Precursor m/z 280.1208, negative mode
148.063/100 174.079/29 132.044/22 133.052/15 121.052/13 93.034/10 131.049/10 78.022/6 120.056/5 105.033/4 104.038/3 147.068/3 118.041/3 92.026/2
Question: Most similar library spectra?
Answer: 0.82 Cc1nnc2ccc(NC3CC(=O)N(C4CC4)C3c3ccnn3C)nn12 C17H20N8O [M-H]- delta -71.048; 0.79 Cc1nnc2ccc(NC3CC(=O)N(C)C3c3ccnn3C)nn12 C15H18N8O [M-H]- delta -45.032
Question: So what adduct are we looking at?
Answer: [M-H]-
Question: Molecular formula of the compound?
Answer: C15H15N5O
Question: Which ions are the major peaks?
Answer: 174.079 C8H8N5-, 148.063 C6H6N5-, 132.044 C8H6NO-
Question: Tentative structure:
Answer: Cc1nnc2ccc(NCC3Cc4ccccc4O3)nn12
Question: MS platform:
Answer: Bruker timsTOF Pro 2
Question: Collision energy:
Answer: 40 eV
Question: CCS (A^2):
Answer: 171.1
